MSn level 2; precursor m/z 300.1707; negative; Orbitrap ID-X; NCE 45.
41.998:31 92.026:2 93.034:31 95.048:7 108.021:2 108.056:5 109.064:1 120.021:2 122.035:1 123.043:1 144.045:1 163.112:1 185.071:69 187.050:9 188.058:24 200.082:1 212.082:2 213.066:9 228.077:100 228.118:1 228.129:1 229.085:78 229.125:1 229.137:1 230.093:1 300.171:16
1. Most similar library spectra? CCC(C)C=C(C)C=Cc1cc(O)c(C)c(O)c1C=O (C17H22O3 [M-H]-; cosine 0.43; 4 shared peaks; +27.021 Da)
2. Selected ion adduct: [M-H]-
3. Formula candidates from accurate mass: C12H23F4N3O (+0.8 ppm), C17H23N3O2 (-3.5 ppm), C8H25FN7O2P (-3.9 ppm); 8 CHNOPSFCl formulas within 5 ppm
4. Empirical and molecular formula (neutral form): C17H23N3O2
5. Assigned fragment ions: 229.085 C12H11N3O2-, 228.077 C12H10N3O2-, 185.071 C11H9N2O-
6. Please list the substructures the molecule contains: amide; benzene ring; pyrazole
7. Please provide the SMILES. CCCCCOc1ccc(C(=O)Nc2cc(C)nn2C)cc1
